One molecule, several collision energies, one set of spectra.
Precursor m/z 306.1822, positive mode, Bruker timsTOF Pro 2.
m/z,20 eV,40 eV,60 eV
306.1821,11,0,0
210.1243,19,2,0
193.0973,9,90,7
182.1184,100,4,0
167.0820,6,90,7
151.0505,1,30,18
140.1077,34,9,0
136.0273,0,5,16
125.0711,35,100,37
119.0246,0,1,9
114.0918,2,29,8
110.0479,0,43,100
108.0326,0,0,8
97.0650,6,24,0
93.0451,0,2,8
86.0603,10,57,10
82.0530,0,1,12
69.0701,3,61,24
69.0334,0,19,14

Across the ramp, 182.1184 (C10H16NO2+) is the base peak at the low end and 110.0479 (C5H6N2O+) at the high end.
adduct: [M+H]+
fragments: 210.1243 C10H16N3O2+, 193.0973 C10H13N2O2+, 182.1184 C10H16NO2+, 167.0820 C8H11N2O2+, 151.0505 C7H7N2O2+, 140.1077 C8H14NO+, 136.0273 C6H4N2O2+, 125.0711 C6H9N2O+
formula: C16H23N3O3
smiles: COc1ccc(NC(=O)CC(C)NC(=O)C2CCCC2)cn1
